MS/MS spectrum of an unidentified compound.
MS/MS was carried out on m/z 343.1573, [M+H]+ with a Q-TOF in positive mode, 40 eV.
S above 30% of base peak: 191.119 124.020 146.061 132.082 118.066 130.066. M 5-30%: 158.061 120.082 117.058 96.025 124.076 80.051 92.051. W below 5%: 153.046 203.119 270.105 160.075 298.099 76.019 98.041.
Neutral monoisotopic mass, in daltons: 342.1492. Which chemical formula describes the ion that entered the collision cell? C18H20FN4O2+. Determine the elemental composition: C18H19FN4O2. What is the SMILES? CCN1C(=O)CC(CNC(=O)c2ccncc2F)C1c1cccnc1.
